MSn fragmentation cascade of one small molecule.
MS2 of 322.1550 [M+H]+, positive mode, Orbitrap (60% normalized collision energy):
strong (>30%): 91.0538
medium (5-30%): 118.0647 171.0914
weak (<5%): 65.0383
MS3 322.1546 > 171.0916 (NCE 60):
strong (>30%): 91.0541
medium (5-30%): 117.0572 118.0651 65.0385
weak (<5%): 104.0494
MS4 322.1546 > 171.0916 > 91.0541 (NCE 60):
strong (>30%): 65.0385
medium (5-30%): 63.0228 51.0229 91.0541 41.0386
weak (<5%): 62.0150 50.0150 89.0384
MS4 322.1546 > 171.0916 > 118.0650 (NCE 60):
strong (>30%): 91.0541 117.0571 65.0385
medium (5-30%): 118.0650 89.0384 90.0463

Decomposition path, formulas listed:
C19H20N3O2+ -(C8H9NO2)-> C11H11N2+ -(C4H4N2)-> C7H7+
C19H20N3O2+ -(C8H9NO2)-> C11H11N2+ -(C3H3N)-> C8H8N+
Formula: C19H19N3O2
Smiles: CC(NC(=O)OCc1ccccc1)c1ncc(-c2ccccc2)[nH]1
